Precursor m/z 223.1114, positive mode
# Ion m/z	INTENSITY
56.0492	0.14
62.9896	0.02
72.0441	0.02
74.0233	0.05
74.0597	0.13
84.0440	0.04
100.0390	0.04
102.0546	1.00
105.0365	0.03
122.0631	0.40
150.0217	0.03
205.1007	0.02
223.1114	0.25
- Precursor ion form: [M+H]+
- Formula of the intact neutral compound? C8H18N2O3S
- How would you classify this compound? Amino acids, peptides, and analogues
- Substructure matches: carboxylic acid, primary amine
- Can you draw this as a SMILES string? S(=N)(=O)(CCCC)CCC(N)C(=O)O
- MS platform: Orbitrap ID-X
- Which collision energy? NCE 15
